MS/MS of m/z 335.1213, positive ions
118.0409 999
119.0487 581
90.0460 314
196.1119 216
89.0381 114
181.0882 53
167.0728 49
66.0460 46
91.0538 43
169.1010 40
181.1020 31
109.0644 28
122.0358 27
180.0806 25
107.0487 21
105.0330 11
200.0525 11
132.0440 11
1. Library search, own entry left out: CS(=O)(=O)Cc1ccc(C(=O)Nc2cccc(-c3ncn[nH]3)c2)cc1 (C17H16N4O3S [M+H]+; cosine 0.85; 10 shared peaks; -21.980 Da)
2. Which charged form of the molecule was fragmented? [M+H]+
3. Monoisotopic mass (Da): 334.1140
4. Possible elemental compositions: C20H18N2OS (+0.1 ppm), C12H14N8O4 (+0.7 ppm), C17H19FN2O2S (-3.3 ppm), C14H21Cl2FN4 (+3.9 ppm), C13H15FN8S (+4.7 ppm); 36 CHNOPSFCl formulas within 5 ppm
5. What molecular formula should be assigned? C20H18N2OS
6. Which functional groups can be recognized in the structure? amide, thioether, benzene ring, pyridine
7. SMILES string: Cc1ccc(NC(=O)c2ccc(CSc3ccccn3)cc2)cc1
8. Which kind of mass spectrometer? Orbitrap ID-X
9. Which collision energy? NCE 60%
